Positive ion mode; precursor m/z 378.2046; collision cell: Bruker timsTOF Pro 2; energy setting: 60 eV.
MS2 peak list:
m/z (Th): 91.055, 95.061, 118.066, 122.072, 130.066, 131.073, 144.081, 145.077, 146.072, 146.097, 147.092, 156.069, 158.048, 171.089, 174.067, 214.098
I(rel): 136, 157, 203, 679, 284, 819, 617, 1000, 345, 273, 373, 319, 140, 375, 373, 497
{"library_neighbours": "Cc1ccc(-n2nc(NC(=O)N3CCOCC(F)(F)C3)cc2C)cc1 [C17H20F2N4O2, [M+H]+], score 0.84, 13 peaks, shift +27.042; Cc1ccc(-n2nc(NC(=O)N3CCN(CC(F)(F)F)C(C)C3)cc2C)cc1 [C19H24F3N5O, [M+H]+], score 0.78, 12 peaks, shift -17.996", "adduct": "[M+H]+", "formula": "C20H23N7O", "precursor_ion": "C20H24N7O+", "smiles": "Cc1ccc(-n2nc(NC(=O)N3CCN(c4cnccn4)CC3)cc2C)cc1", "name": "N-[5-methyl-1-(4-methylphenyl)-1H-pyrazol-3-yl]-4-(pyrazin-2-yl)piperazine-1-carboxamide"}
